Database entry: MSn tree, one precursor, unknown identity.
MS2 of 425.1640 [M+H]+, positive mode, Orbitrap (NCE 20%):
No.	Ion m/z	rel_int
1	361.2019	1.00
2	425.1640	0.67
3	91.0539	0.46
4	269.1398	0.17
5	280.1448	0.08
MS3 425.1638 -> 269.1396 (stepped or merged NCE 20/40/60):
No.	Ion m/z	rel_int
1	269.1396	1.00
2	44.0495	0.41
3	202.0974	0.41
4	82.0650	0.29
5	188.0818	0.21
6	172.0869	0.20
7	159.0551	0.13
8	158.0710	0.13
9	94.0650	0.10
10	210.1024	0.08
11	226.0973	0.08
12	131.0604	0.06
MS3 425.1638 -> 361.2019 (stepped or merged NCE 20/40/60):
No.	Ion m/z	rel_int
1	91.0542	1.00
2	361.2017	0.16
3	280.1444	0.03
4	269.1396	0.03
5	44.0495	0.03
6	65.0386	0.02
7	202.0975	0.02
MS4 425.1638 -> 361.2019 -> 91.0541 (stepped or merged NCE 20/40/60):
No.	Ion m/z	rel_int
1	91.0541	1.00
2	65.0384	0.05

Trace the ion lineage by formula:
C22H25N4O3S+ -(C7H8O2S)-> C15H17N4O+
What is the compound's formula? C22H24N4O3S. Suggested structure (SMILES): N#Cc1cc2c(nc1N1CC3CN(S(=O)(=O)Cc4ccccc4)CC3C1)CCOC2.
